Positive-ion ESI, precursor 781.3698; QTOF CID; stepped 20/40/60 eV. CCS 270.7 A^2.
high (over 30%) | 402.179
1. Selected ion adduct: [2M+Na]+
2. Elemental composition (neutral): C22H25N3O3
3. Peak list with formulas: 402.179 C22H25N3NaO3+
